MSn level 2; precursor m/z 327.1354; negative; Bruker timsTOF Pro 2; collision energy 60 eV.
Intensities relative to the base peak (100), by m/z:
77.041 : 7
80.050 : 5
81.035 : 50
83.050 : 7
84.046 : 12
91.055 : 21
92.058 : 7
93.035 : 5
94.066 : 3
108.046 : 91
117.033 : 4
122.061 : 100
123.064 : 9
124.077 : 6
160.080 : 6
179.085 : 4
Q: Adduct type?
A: [M-H]-
Q: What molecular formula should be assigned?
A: C18H20N2O4
Q: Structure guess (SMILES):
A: Cc1nc(C2CC2)oc1C(=O)N(C)C(Cc1ccccc1)C(=O)O
